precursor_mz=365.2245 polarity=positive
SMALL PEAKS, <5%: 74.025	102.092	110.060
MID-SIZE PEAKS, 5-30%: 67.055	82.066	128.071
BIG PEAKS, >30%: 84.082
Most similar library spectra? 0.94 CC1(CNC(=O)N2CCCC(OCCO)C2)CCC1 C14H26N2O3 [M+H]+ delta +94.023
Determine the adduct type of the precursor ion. [M+H]+
Molecular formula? C20H29FN2O3
Which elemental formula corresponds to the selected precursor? C20H30FN2O3+
Which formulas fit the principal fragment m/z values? 128.071 C6H10NO2+; 84.082 C5H10N+; 82.066 C5H8N+; 67.055 C5H7+
Proposed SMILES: CC(CNC(=O)N1CCC(OC2CCCC2)CC1)Oc1ccc(F)cc1
MS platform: Bruker timsTOF Pro 2
Which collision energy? 60 eV
CCS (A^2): 196.6
